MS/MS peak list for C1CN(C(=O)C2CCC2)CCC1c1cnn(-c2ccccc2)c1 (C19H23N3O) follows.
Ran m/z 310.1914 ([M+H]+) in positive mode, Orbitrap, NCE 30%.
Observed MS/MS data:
55.0541 17 C4H7+
83.0490 5 C5H7O+
84.0806 15 C5H10N+
145.0762 3 C9H9N2+
228.1499 100 C14H18N3+
310.1921 22 C19H24N3O+
